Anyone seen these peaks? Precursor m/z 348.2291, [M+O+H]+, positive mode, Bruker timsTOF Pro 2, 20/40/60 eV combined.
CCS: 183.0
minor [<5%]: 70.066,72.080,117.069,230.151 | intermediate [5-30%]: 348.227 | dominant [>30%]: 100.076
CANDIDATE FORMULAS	C12H29N9S (+0.7 ppm), C19H29N3O2 (+2.8 ppm), C9H27F2N9O2 (+4.0 ppm), C16H33N3O2S (-7.4 ppm), C24H29N (-9.3 ppm); 13 CHNOPSFCl formulas within 10 ppm
FORMULA	C19H29N3O2
SMILES	O=C(CN1CCOCC1)N1CCN(CCCc2ccccc2)CC1
